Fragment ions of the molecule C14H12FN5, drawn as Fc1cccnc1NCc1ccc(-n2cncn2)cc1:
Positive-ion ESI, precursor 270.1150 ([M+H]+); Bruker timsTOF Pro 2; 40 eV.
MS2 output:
104.051 100 "C7H6N+"
131.061 40
158.072 35 "C9H8N3+"
77.040 13 "C6H5+"
125.052 7 "C6H6FN2+"
78.035 4 "C5H4N+"
CCS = 163.2
